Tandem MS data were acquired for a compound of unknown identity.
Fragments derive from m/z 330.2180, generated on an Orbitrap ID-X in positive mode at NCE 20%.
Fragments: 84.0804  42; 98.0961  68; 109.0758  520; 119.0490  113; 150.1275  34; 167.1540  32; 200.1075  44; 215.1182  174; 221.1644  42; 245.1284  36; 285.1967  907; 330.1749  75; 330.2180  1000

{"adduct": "[M+H]+", "formula": "C19H27N3O2", "smiles": "Cc1ccc(C(=O)N2CCC(C(N)=O)(N3CCCCC3)CC2)cc1", "name": "1'-(4-methylbenzoyl)-1,4'-bipiperidine-4'-carboxamide"}
